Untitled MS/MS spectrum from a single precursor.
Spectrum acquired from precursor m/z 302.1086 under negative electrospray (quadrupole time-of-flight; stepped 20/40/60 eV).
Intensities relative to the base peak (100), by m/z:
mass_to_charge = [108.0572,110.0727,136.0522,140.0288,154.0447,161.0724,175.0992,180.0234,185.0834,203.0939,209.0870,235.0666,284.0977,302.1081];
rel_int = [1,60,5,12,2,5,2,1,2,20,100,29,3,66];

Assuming [M-H]-, what neutral mass results? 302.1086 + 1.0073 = 303.1159 Da.
Elemental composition C14H17N5OS (+1.6 ppm, RDBE 9), picked from 35 formulas within 10 ppm.
Explained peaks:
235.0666 C10H11N4OS-, loss of C4H5N
209.0870 C9H13N4S-, loss of C5H3NO
161.0724 C9H9N2O-, loss of C5H7N3S
140.0288 C5H6N3S-, loss of C9H10N2O
Which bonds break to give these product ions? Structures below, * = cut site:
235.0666 *C(=O)NC1(CNc2nc(C3CC3)ns2)CC1
209.0870 *NC1(CNc2nc(C3CC3)ns2)CC1
161.0724 *CC1(NC(=O)c2ccc[nH]2)CC1
140.0288 *Nc1nc(C2CC2)ns1
Structure: O=C(NC1(CNc2nc(C3CC3)ns2)CC1)c1ccc[nH]1 (C14H17N5OS).
